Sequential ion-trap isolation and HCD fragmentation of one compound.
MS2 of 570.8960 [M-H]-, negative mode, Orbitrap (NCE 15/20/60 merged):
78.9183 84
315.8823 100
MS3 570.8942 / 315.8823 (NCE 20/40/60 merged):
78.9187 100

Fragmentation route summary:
C16H7Br2F6N6O-, minus C9H3F6NO gives C7H4Br2N5-
What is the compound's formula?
C16H8Br2F6N6O
Q: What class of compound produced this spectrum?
Azoles / Tetrazoles
SMILES:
c1(C(F)(F)F)cc(NC(=O)Nc2c(Br)cc(Br)cc2-c2nn[nH]n2)cc(C(F)(F)F)c1
